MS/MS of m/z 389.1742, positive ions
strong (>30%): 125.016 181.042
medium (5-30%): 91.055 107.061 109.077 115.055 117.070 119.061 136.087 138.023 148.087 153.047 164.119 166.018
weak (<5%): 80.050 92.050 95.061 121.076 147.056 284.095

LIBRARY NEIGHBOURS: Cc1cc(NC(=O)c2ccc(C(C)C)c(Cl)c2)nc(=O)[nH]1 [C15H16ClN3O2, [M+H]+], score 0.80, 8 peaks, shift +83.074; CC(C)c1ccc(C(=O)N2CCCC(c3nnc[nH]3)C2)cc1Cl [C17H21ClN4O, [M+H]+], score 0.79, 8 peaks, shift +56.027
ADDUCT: [M+H]+
NEUTRAL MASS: 388.1666
CANDIDATE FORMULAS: C20H25ClN4O2 (+0.8 ppm), C10H26ClFN10OS (-3.9 ppm), C13H27F3N6S2 (-5.5 ppm), C14H32N2O6S2 (-8.4 ppm), C15H23ClF2N8 (-8.5 ppm); 105 CHNOPSFCl formulas within 10 ppm
FORMULA: C20H25ClN4O2
PRECURSOR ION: C20H26ClN4O2+
FRAGMENTS: 181.042 C10H10ClO+, 164.119 C9H14N3+, 153.047 C9H10Cl+, 148.087 C8H10N3+, 136.087 C7H10N3+, 125.016 C7H6Cl+, 117.070 C9H9+, 115.055 C9H7+
NAME: 5-[3-chloro-4-(propan-2-yl)benzoyl]-N,N,1-trimethyl-1H,4H,5H,6H,7H-pyrazolo[4,3-c]pyridine-4-carboxamide
SMILES: N1(C(=O)c2ccc(C(C)C)c(Cl)c2)CCc2c(cnn2C)C1C(=O)N(C)C
INSTRUMENT: Bruker timsTOF Pro 2
COLLISION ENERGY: 60 eV
CCS: 204.1
